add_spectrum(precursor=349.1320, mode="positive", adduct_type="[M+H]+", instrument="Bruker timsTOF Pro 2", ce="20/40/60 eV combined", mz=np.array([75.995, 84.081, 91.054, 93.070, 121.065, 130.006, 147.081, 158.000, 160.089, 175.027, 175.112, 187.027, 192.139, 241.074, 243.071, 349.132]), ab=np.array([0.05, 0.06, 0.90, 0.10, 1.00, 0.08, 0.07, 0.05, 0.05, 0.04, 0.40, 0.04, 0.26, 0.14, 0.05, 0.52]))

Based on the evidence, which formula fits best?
C18H21ClN2O3
Structure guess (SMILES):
c1(OC)ccccc1CC1CCCN1C(=O)Cc1c(C)noc1Cl
